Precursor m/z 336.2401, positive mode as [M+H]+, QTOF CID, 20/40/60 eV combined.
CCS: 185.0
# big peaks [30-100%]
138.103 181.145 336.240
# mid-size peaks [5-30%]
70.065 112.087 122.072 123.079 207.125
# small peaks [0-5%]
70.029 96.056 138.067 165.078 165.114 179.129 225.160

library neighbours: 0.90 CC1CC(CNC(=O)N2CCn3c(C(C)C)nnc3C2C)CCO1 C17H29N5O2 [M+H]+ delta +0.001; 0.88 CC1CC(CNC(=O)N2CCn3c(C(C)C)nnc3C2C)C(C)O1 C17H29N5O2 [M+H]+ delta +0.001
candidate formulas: C17H29N5O2 (+2.1 ppm), C15H34N3O3P (-2.8 ppm), C12H27F2N9 (-8.7 ppm), C15H28F3N5 (+9.4 ppm); 11 CHNOPSFCl formulas within 10 ppm
formula: C17H29N5O2
fragments: 207.125 C10H15N4O+; 181.145 C9H17N4+; 165.078 C7H9N4O+; 138.103 C7H12N3+; 123.079 C8H11O+; 122.072 C6H8N3+; 112.087 C5H10N3+; 70.065 C4H8N+
smiles: CC(C)c1nnc2n1CCN(C(=O)NCC1CC(C)(C)CO1)C2C
